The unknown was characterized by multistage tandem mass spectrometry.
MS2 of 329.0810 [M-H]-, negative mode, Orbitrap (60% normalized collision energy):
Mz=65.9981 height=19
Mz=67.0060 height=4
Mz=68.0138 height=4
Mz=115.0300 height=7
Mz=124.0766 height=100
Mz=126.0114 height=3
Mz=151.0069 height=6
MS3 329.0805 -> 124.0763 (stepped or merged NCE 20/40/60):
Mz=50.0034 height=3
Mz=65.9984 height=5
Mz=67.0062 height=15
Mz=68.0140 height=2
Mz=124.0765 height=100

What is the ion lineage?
C16H14ClN4O2- -(C9H4ClN3O)-> C7H10NO-
formula	C16H15ClN4O2
name	ESI-09
smiles	CC(C)(C)c1cc(C(=O)C(C#N)=NNc2cccc(Cl)c2)no1
